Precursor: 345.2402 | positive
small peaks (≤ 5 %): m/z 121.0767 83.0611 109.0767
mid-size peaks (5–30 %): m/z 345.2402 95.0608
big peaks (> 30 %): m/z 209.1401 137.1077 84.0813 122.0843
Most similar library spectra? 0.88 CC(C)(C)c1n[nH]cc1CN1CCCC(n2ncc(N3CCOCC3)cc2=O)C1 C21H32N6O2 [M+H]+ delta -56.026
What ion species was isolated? [M+H]+
Neutral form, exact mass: 344.2325
Formula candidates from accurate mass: C18H28N6O (+1.3 ppm), C15H29FN6O2 (-2.0 ppm), C15H32N6OS (-8.4 ppm); 19 CHNOPSFCl formulas within 10 ppm
Predicted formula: C18H28N6O
Major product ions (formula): 209.1401 C10H17N4O+; 137.1077 C8H13N2+; 84.0813 C5H10N+
Indicative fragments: 84.0813 = tetrahydropyridinium (piperidine type)
Functional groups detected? amide, tertiary amine, piperidine, pyrazole
Structure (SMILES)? CNC(=O)c1ccn(C2CCCN(Cc3c[nH]nc3C(C)(C)C)C2)n1
Which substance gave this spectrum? 1-{1-[(3-tert-butyl-1H-pyrazol-4-yl)methyl]piperidin-3-yl}-N-methyl-1H-pyrazole-3-carboxamide
Instrument: Bruker timsTOF Pro 2
Collision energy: stepped 20/40/60 eV
Collision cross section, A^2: 185.9
